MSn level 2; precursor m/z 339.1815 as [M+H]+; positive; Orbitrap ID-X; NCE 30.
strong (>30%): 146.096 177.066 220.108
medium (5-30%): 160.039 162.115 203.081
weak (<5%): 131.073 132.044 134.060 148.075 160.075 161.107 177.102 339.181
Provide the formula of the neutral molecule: C19H22N4O2
Can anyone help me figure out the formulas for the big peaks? 220.108 C11H14N3O2+, 177.066 C9H9N2O2+, 146.096 C10H12N+
Proposed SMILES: CN1CCN(C(=O)c2ccc(CNC(N)=O)cc2)Cc2ccccc21
